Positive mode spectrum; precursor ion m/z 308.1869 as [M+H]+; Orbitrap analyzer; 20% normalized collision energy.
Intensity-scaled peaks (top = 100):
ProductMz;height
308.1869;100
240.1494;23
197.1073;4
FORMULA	C18H21N5
SMILES	c1cnc2nc(C3CCN(CCn4cccn4)CC3)ccc2c1
